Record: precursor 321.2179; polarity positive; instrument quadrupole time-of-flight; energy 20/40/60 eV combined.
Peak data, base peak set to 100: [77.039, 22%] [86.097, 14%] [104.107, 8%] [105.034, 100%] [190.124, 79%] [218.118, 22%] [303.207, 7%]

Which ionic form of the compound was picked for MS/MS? [M+H]+. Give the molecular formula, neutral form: C18H28N2O3. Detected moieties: amide; alcohol; benzene ring. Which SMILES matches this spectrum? CCC(C)C(NC(=O)c1ccccc1)C(=O)NCC(C)(O)CC.
